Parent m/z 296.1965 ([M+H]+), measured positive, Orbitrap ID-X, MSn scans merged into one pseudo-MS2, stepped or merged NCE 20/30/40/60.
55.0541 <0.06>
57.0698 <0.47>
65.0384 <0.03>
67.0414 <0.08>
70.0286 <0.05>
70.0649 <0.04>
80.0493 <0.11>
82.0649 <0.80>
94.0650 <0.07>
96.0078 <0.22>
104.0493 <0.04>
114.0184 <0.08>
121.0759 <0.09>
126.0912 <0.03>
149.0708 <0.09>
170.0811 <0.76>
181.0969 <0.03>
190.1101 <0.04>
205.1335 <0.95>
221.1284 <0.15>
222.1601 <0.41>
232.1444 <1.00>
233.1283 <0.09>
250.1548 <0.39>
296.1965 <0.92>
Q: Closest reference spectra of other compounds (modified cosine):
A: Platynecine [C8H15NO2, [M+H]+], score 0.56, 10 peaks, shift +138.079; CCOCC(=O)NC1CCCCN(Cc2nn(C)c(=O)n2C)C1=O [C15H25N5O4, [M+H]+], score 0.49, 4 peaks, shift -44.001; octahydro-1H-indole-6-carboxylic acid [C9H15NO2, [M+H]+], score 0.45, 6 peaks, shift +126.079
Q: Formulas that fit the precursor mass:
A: C15H25N3O3 (-1.2 ppm), C9H26N7O2P (+2.2 ppm), C8H25N9OS (-3.6 ppm), C8H22FN9O2 (+4.0 ppm), C15H28ClF2N (+4.7 ppm); 7 CHNOPSFCl formulas within 5 ppm
Q: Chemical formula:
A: C15H25N3O3
Q: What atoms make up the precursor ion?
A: C15H26N3O3+
Q: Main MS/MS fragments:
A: 232.1444 C13H18N3O+; 222.1601 C12H20N3O+; 205.1335 C12H17N2O+; 82.0649 C5H8N+; 57.0698 C4H9+
Q: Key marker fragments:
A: 57.0698 = butyl cation
Q: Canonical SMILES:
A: c1(C(=O)N2CC(CN)C(OCC)C2)coc(C(C)(C)C)n1
